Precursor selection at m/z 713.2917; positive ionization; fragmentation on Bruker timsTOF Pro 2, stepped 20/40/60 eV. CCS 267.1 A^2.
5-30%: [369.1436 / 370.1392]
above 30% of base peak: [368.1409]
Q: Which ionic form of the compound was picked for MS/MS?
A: [2M+Na]+
Q: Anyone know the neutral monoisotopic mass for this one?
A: 345.1511
Q: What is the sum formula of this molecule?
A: C18H23N3O2S
